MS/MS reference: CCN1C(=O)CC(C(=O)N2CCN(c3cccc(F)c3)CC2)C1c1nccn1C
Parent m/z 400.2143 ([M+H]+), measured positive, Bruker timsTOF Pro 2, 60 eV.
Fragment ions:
Dominant (30-100%): 83.0611 [C4H7N2+]; 119.0609 [C7H7N2+]; 121.0763 [C7H9N2+]; 122.0405 [C7H5FN+]; 123.0561; 136.0562 [C8H7FN+]; 137.0645 [C8H8FN+]; 138.0659 [C6H8N3O+]; 138.1032; 165.0831 [C9H10FN2+]; 178.0905 [C10H11FN2+]; 207.0936 [C11H12FN2O+].
